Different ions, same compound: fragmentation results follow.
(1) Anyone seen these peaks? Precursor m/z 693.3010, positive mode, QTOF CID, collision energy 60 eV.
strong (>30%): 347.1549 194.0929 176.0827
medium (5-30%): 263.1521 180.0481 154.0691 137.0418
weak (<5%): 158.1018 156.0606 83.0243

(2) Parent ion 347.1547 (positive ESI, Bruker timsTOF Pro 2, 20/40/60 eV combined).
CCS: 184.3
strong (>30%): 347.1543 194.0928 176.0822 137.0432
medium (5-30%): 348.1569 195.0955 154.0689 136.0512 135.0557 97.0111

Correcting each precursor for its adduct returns 346.1469 from 693.3010 as [2M+H]+, 346.1474 from 347.1547 as [M+H]+.
Which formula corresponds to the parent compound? C17H22N4O2S
Major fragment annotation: from the [2M+H]+ precursor, 194.0929 C9H12N3O2+, 180.0481 C9H10NOS+, 176.0827 C9H10N3O+, 154.0691 C8H12NS+
Any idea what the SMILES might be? Cn1nc(C2CCCO2)cc1NC(=O)N1CCCC1c1cccs1
